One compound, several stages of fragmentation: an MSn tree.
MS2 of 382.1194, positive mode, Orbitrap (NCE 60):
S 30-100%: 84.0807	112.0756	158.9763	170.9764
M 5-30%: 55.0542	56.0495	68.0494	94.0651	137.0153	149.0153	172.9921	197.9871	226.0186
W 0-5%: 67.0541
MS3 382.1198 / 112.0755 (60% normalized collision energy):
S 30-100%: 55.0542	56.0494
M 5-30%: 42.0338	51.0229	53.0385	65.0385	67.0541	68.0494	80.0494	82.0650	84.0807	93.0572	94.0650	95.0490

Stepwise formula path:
C17H22Cl2N5O+, minus C11H12Cl2N4 gives C6H10NO+
1. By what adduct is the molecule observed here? [M+H]+
2. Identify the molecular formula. C17H21Cl2N5O
3. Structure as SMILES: O=C(NCc1cn(CCc2cc(Cl)ccc2Cl)nn1)C1CCNCC1
